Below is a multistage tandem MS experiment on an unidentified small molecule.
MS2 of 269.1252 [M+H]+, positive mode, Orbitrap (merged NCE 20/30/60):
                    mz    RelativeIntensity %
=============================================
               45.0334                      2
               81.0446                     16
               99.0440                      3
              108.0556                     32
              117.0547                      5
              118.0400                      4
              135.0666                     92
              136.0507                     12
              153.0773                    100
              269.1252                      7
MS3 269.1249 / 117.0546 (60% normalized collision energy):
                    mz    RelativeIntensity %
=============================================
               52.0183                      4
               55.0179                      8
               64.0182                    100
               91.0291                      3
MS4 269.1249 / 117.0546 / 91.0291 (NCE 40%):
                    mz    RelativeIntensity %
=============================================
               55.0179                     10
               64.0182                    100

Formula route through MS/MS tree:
C11H17N4O4+, minus C6H8N4O gives C5H9O3+
Formula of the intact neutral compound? C11H16N4O4. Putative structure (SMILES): C1=NCC(O)c2ncn(C3CC(O)C(CO)O3)c2N1. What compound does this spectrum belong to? pentostatin. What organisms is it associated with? Streptomyces antibioticus, Aspergillus nidulans.
